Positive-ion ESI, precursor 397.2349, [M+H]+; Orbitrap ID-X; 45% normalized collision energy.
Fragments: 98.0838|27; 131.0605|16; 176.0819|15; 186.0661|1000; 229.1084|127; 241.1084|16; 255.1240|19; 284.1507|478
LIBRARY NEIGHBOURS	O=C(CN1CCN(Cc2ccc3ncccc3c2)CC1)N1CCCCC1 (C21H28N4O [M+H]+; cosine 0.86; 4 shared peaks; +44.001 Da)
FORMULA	C21H28N6O2
SMILES	CNc1ncnc2cc(C(=O)N3CCN(CC(=O)N4CCCCC4)CC3)ccc12
